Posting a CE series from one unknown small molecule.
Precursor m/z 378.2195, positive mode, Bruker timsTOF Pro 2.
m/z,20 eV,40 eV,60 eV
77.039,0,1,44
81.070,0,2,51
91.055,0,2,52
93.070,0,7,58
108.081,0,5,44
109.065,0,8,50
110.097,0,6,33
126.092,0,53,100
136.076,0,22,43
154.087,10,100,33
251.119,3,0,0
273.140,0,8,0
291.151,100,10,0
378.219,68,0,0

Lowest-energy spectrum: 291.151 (C16H20FN2O2+) on top. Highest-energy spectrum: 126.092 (C7H12NO+) on top.
Precursor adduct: [M+H]+. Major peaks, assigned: 291.151 C16H20FN2O2+; 136.076 C8H10NO+; 126.092 C7H12NO+; 110.097 C7H12N+; 109.065 C7H9O+; 108.081 C7H10N+; 93.070 C7H9+; 91.055 C7H7+. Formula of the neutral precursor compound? C20H28FN3O3. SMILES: O=C(NCC(c1ccc(F)cc1)N1CCOCC1)N1CCC2CCC(O)C21.
